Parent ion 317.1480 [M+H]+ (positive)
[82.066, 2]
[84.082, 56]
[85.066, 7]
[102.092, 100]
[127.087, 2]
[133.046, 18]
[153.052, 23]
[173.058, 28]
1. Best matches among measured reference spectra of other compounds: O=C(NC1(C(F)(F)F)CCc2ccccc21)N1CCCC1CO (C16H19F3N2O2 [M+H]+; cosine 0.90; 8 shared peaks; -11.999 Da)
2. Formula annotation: C15H19F3N2O2
3. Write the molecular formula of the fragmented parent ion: C15H20F3N2O2+
4. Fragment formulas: 173.058 C9H8F3+; 102.092 C5H12NO+; 85.066 C5H9O+; 84.082 C5H10N+
5. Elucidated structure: CC(NC(=O)N1CCCC1CO)c1ccc(C(F)(F)F)cc1
6. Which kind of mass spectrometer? Bruker timsTOF Pro 2
7. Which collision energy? 40 eV
8. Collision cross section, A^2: 174.7
